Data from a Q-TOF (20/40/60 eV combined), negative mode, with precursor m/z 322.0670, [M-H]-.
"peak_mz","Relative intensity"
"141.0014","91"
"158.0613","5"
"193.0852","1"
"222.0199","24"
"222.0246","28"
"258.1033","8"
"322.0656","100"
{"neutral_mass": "323.0740", "candidate_formulas": "C14H14FN3O3S (+0.9 ppm), C16H18ClNO2S (-1.2 ppm), C7H20ClFN5O2PS (-1.6 ppm), C16H12F3NO3 (-8.2 ppm); 72 CHNOPSFCl formulas within 10 ppm", "formula": "C14H14FN3O3S", "precursor_ion": "C14H13FN3O3S-", "neutral_losses": "O2S (sulfur dioxide) to 258.1033", "name": "N-(1,1-dioxo-3,4-dihydro-2H-1lambda6-benzothiopyran-4-yl)-4-fluoro-5-methyl-1H-pyrazole-3-carboxamide", "smiles": "Cc1[nH]nc(C(=O)NC2CCS(=O)(=O)c3ccccc32)c1F"}
